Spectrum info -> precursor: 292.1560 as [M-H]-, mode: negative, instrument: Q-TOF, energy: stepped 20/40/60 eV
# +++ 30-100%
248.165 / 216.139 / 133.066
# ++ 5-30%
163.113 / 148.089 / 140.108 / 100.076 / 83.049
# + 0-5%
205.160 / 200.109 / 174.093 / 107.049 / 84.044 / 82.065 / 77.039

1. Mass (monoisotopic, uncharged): 293.1627
2. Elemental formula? C16H23NO4
3. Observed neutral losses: CO2 (carbon dioxide) to 248.165
4. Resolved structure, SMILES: CC(C)C(C(=O)O)C(=O)NC(C)(C)c1ccccc1OC
5. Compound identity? 2-{[2-(2-methoxyphenyl)propan-2-yl]carbamoyl}-3-methylbutanoic acid
